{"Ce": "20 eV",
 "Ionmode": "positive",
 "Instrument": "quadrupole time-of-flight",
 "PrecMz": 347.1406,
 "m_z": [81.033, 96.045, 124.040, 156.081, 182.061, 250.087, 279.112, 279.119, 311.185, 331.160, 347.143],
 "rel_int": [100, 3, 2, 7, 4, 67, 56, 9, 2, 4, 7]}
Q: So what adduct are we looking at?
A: [M+H]+
Q: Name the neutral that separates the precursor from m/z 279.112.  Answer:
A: CH5FO2
Q: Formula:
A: C18H19FN2O4
Q: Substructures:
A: amide, lactam, methoxy, benzene ring, furan, aryl fluoride
Q: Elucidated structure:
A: COc1cc(F)ccc1N(C)C(=O)C1CC(=O)N(Cc2ccco2)C1
